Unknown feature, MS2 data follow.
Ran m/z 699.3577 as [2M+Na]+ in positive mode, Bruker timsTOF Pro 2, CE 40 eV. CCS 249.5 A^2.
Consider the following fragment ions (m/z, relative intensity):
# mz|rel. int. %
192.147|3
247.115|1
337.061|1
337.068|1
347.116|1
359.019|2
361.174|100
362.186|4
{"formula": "C18H22N6O", "smiles": "Cc1cnn(CC2CCCCN2Cc2nc(-c3ccccn3)no2)c1"}
